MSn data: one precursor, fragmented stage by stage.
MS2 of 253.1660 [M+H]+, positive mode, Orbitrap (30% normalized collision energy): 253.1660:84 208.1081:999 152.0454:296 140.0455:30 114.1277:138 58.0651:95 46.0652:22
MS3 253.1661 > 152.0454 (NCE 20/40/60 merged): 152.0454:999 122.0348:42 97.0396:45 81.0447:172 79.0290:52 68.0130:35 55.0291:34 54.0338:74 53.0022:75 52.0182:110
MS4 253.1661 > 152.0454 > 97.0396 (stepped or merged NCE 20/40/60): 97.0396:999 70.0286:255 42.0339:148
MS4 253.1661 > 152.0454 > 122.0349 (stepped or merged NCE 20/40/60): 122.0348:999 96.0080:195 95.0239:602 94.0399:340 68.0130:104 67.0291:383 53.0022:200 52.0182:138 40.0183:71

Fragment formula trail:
C12H21N4O2+ -(C6H15N)-> C6H6N3O2+ -(C2HNO)-> C4H5N2O+
C12H21N4O2+ -(C6H15N)-> C6H6N3O2+ -(CH2O)-> C5H4N3O+
Q: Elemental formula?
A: C12H20N4O2
Q: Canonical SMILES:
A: CN(C)CC(C)(C)CNc1ncc(C(=O)O)cn1
